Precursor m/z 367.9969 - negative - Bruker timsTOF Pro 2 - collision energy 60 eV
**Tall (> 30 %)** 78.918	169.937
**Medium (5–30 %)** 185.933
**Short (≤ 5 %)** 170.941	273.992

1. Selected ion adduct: [M-H]-
2. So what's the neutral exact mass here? 369.0034
3. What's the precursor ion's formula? C15H15BrNO3S-
4. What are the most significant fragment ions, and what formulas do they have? 169.937 C6H3BrO-; 78.918 Br-
5. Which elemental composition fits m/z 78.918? Br-
6. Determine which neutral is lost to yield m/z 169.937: C9H12NO2S
7. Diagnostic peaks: 78.918 = bromide
8. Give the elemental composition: C15H16BrNO3S
9. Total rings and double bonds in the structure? 8
10. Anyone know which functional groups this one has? methoxy, aniline nitrogen, sulfonamide, benzene ring, aryl bromide
11. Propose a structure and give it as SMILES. CCc1ccccc1NS(=O)(=O)c1ccc(Br)c(OC)c1
